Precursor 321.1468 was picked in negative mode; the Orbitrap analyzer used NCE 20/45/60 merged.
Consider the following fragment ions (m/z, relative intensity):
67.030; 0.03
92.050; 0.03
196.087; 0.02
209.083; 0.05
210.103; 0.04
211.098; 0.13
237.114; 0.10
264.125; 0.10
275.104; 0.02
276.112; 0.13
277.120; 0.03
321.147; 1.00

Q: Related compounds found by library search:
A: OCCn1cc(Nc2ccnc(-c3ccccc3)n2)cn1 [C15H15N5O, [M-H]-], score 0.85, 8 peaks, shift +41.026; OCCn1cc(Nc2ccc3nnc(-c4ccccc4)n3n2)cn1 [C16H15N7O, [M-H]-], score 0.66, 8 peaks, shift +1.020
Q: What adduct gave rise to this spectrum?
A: [M-H]-
Q: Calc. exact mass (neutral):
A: 322.1542
Q: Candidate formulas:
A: C9H19F5N6O (+0.1 ppm), C17H18N6O (-0.4 ppm), C9H20ClFN10 (-1.3 ppm); 20 CHNOPSFCl formulas within 5 ppm
Q: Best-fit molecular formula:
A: C17H18N6O
Q: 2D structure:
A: OCCn1cc(Nc2nc(-c3cccnc3)nc3c2CCC3)cn1
